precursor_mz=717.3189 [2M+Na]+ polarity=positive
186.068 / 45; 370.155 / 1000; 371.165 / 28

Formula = C18H22FN3O3
Instrument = Bruker timsTOF Pro 2
Collision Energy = 40 eV
Ccs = 258.3
